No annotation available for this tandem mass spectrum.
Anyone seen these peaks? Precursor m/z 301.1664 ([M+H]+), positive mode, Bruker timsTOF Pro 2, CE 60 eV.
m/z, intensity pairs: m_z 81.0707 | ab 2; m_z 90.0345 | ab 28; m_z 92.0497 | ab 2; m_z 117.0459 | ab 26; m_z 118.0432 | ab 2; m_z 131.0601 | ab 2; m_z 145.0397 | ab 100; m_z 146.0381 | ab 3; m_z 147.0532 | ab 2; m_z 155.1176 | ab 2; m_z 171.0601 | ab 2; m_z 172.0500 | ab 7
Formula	C16H20N4O2
Smiles	NCC(NC(=O)c1nc2ccccc2c(=O)[nH]1)C1CCCC1
